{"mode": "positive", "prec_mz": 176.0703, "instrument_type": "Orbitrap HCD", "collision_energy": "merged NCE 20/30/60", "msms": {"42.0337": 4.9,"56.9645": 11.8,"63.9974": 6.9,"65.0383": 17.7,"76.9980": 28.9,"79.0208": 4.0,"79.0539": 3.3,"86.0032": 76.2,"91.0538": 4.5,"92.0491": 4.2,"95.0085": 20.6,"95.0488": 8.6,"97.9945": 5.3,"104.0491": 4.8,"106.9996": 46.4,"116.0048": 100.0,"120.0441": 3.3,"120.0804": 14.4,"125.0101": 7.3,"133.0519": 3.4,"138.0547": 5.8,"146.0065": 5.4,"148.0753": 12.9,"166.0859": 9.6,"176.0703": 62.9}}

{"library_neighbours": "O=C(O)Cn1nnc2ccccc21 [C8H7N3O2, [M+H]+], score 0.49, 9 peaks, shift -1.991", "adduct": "[M+H-H2O]+", "neutral_mass": "193.0739", "formula": "C10H11NO3", "smiles": "CN1CCOc2c(C(=O)O)cccc21"}
